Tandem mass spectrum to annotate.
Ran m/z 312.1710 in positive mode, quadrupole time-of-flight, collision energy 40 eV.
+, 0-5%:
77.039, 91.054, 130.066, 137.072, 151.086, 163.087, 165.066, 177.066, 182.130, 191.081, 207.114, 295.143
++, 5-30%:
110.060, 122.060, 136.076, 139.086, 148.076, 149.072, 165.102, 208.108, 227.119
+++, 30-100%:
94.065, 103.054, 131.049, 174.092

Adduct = [M+H]+
Formula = C18H21N3O2
Smiles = Cn1ccc(CN2CCNC(=O)CC2c2ccccc2)cc1=O
